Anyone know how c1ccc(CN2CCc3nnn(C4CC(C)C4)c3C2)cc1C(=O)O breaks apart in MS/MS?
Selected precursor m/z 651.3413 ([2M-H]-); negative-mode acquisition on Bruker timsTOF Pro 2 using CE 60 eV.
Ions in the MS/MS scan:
213.1151   100 <C12H13N4-> / 325.1674   82 <C18H21N4O2-> / 253.1719   13 / 118.0658   5 <C8H8N-> / 91.0555   5 <C7H7-> / 134.0968   3 <C9H12N->.
CCS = 258.1
